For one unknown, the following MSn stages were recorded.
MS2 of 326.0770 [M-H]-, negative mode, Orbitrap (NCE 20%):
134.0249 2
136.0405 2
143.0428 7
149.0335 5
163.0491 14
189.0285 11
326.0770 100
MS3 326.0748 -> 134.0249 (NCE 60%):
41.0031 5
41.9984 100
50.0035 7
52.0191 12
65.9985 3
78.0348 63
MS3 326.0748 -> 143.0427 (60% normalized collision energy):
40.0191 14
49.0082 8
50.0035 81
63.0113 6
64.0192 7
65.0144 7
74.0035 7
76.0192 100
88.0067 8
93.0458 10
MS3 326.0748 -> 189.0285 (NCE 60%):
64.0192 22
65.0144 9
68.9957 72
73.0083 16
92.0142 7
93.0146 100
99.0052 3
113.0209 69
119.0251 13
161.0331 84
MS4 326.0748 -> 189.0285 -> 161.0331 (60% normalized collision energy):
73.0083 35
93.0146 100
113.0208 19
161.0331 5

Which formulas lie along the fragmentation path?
C14H11F3N3O3- -(C7H7F3N2O)-> C7H4NO2-
C14H11F3N3O3- -(C8H6FNO3)-> C6H5F2N2-
C14H11F3N3O3- -(C7H7NO2)-> C7H4F3N2O- -(CO)-> C6H4F3N2-
Write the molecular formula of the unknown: C14H12F3N3O3. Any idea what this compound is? N-(1,3-benzodioxol-5-yl)-2-[5-methyl-3-(trifluoromethyl)-1H-pyrazol-1-yl]acetamide. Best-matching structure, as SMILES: Cc1cc(C(F)(F)F)nn1CC(=O)Nc1ccc2c(c1)OCO2.
